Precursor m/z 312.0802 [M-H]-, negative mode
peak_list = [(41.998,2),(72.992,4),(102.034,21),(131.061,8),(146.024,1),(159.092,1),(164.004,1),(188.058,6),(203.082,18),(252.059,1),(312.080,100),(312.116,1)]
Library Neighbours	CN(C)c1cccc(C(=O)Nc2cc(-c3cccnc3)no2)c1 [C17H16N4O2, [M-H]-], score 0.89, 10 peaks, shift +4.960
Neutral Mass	313.0885
Formula	C16H15N3O2S
Precursor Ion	C16H14N3O2S-
Rdbe	11
Smiles	s1cccc1-c1cc(NC(=O)c2ccc(N(C)C)cc2)on1
Name	4-(DIMETHYLAMINO)-N-[3-(THIOPHEN-2-YL)-1,2-OXAZOL-5-YL]BENZAMIDE
Instrument	Orbitrap ID-X
Collision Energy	stepped or merged NCE 20/45/60
